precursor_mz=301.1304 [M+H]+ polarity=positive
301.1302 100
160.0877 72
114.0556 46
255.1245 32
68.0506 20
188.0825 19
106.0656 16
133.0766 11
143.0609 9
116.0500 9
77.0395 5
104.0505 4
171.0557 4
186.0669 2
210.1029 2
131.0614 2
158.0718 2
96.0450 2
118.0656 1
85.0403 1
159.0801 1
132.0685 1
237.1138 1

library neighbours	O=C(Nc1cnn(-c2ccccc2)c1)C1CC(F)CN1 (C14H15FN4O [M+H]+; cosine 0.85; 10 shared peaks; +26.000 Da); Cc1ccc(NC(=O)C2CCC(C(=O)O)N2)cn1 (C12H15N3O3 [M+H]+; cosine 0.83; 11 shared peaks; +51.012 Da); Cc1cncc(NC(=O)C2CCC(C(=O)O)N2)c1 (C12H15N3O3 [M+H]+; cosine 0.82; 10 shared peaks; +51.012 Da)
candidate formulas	C15H16N4O3 (+2.9 ppm), C9H17N8O2P (+6.4 ppm), C11H22ClFN2O4 (-7.0 ppm); 37 CHNOPSFCl formulas within 10 ppm
formula	C15H16N4O3
fragments	255.1245 C14H15N4O+, 188.0825 C10H10N3O+, 160.0877 C9H10N3+, 114.0556 C5H8NO2+, 68.0506 C4H6N+
diagnostic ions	77.0395 = phenyl
smiles	n1cc(NC(=O)C2CCC(C(=O)O)N2)cn1-c1ccccc1
instrument	Bruker timsTOF Pro 2
collision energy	stepped 20/40/60 eV
ccs	172.3
